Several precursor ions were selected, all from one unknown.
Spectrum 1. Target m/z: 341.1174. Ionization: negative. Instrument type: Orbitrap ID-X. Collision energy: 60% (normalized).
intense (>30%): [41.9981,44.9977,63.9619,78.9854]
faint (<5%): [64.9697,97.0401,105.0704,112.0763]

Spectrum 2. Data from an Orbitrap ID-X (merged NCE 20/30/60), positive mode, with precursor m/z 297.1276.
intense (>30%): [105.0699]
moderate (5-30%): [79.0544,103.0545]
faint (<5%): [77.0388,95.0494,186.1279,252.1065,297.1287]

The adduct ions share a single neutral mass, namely 296.1192 from 341.1174 as [M+HCOO]-, 296.1203 from 297.1276 as [M+H]+.
1. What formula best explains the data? C14H20N2O3S
2. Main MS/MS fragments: from the [M+HCOO]- precursor, 97.0401 C4H5N2O-, 78.9854 CH3O2S-, 64.9697 HO2S-, 63.9619 O2S-, 41.9981 CNO-
3. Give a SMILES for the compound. Cc1cccc(CNC2(C(N)=O)CCS(=O)(=O)CC2)c1
